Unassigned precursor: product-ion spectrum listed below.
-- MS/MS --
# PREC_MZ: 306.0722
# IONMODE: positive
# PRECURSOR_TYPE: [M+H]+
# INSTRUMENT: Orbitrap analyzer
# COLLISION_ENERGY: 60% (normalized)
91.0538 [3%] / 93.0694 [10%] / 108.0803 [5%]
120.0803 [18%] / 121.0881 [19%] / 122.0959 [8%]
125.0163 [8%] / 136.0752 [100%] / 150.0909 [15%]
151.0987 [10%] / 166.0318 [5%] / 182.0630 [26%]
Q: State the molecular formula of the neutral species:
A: C14H15N3OS2
Q: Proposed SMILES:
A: c1(C)c(CSc2nc3sccc3[nH]2)ncc(C)c1OC
